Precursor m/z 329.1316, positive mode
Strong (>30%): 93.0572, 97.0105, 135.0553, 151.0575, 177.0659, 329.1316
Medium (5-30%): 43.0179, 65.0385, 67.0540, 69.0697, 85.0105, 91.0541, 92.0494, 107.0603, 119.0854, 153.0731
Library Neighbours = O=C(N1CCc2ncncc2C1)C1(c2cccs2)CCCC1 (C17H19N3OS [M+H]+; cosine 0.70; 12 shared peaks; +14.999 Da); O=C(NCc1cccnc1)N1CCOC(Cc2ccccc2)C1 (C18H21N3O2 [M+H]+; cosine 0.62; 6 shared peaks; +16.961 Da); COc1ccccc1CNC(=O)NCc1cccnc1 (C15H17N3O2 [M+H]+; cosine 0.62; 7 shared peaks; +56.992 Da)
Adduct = [M+H]+
Formula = C18H20N2O2S
Smiles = CC(=O)Nc1cccc(NC(=O)C2(c3cccs3)CCCC2)c1
Instrument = Orbitrap ID-X, MSn scans merged into one pseudo-MS2
Collision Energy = NCE 20/30/40/60 merged
